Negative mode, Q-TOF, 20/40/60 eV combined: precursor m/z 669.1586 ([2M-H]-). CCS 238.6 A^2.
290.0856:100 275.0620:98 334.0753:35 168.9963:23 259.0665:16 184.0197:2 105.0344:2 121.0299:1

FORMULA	C16H17NO5S
FRAGMENTS	334.0753 C16H16NO5S-, 290.0856 C15H16NO3S-, 168.9963 C7H5O3S-
NAME	2-{4-methoxy-3-[(3-methylphenyl)sulfamoyl]phenyl}acetic acid
SMILES	COc1ccc(CC(=O)O)cc1S(=O)(=O)Nc1cccc(C)c1
